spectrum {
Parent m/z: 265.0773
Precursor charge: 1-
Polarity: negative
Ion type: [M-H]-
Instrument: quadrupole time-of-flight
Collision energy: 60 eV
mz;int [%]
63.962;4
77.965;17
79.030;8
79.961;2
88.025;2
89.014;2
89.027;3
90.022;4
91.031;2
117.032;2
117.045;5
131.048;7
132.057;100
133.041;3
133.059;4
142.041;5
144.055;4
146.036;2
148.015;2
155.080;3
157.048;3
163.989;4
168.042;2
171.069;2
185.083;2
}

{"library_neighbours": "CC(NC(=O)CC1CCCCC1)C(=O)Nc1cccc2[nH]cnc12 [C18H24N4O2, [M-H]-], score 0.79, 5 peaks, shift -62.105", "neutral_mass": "266.0837", "formula": "C11H14N4O2S", "precursor_ion": "C11H13N4O2S-", "fragments": "132.057 C7H6N3-; 117.045 C7H5N2-; 77.965 NO2S-; 63.962 O2S-", "groups": "sulfonamide, pyridine, pyrazole", "smiles": "C1(C)(NS(=O)(=O)c2cnc3c(cnn3C)c2)CC1", "name": "1-methyl-N-(1-methylcyclopropyl)-1H-pyrazolo[3,4-b]pyridine-5-sulfonamide"}
